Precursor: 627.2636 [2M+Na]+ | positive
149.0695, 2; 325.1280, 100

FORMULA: C15H18N4O3
FRAGMENTS: 325.1280 C15H18N4NaO3+
GROUPS: amide, methoxy, tertiary amine, benzene ring, pyrrolidine
SMILES: COc1cccc(-c2noc(CN3CCCC3C(N)=O)n2)c1
INSTRUMENT: Bruker timsTOF Pro 2
COLLISION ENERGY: 20/40/60 eV combined
CCS: 224.1
